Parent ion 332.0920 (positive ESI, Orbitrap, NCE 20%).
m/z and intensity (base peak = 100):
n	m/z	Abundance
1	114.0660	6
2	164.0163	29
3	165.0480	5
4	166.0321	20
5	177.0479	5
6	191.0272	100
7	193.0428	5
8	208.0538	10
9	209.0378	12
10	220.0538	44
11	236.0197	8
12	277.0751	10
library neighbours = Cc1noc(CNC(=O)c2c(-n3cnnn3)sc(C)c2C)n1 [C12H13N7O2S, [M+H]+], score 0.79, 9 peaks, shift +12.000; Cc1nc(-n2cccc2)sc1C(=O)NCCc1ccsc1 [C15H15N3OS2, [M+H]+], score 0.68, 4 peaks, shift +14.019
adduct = [M+H]+
neutral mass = 331.0851
formula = C13H13N7O2S
fragments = 220.0538 C10H10N3OS+, 208.0538 C9H10N3OS+, 166.0321 C8H8NOS+, 164.0163 C8H6NOS+, 114.0660 C4H8N3O+
groups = amide; thiophene
smiles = Cc1noc(CNC(=O)c2c(-n3cnnn3)sc3c2CCC3)n1
